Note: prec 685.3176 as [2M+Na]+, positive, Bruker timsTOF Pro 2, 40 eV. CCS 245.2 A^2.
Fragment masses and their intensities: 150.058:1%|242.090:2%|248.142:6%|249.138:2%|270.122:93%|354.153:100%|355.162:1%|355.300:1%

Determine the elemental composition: C16H21N5O3. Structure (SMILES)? n1cccc(C(=O)N2CCN(C)C(c3nc(C)no3)C2)c1OCC.
